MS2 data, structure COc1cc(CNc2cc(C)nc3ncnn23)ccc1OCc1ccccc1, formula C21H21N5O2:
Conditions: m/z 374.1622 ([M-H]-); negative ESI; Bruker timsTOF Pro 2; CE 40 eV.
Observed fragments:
93.0342: 3 <C6H5O-> / 106.0401: 3 / 120.0441: 8 <C7H6NO-> / 133.0509: 4 <C6H5N4-> / 147.0551: 40
148.0399: 12 <C8H6NO2-> / 239.0812: 8 / 255.0892: 4 <C13H11N4O2-> / 266.0687: 5 <C13H8N5O2-> / 267.0764: 61 <C13H9N5O2->
268.0847: 55 <C13H10N5O2-> / 282.1001: 100 <C14H12N5O2->
